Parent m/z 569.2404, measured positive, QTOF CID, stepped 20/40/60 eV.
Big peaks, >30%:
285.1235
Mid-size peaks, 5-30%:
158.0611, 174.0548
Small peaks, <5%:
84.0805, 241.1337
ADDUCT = [2M+H]+
FORMULA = C16H16N2O3
PRECURSOR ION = C32H33N4O6+
SMILES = O=C(O)C1CCCCN1C(=O)c1cccc2ccncc12
